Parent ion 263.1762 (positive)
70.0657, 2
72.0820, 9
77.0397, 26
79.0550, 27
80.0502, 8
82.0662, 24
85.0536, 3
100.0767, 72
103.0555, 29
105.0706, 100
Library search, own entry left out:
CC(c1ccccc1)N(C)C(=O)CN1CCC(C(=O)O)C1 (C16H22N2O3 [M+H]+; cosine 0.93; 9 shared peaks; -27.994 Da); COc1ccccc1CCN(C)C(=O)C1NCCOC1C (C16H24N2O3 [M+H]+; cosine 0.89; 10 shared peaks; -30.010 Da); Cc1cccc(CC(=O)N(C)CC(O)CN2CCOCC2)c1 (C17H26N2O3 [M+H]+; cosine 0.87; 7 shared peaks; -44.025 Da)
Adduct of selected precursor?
[M+H]+
What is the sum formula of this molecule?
C15H22N2O2
Assign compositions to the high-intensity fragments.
105.0706 C8H9+; 103.0555 C8H7+; 100.0767 C5H10NO+; 79.0550 C6H7+; 77.0397 C6H5+
Precursor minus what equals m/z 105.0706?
C7H14N2O2
Which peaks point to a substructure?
77.0397 = phenyl
RDBE:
6
Structure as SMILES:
CC1OCCNC1C(=O)N(C)CCc1ccccc1
MS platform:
Bruker timsTOF Pro 2
Collision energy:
60 eV
Collision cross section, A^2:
154.9
